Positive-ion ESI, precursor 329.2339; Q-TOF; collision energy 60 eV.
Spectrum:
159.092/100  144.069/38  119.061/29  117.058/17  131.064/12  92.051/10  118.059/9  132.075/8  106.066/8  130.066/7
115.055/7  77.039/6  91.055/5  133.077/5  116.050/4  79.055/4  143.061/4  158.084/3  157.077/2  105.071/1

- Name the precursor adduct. [M+H]+
- Neutral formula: C19H28N4O
- SMILES: CCC1CCC(NC(=O)NCCc2nn(C)c3ccccc23)CC1
